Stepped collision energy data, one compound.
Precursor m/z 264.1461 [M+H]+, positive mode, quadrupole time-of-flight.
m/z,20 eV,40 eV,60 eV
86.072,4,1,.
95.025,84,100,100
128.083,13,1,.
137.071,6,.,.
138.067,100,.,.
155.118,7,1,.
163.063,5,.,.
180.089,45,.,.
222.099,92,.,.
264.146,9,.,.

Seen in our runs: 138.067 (C6H8N3O+) tops the low-energy scan, 95.025 (C4H3N2O+) tops the high-energy scan.
1. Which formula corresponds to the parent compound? C12H17N5O2
2. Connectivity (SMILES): Cc1nc(CN(C)C(=O)c2ccnn2C(C)C)no1
